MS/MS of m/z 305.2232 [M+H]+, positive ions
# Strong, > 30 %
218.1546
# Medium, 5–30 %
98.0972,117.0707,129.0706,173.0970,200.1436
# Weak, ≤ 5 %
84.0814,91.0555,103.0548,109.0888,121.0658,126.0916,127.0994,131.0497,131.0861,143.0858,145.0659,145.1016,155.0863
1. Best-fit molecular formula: C18H28N2O2
2. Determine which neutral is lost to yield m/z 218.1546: C4H9NO
3. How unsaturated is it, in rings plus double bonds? 6
4. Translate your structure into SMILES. CCNC(=O)CCN1CCCC(CO)(Cc2ccccc2)C1
5. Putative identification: 3-[3-benzyl-3-(hydroxymethyl)piperidin-1-yl]-N-ethylpropanamide
6. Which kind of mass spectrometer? Bruker timsTOF Pro 2
7. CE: 40 eV
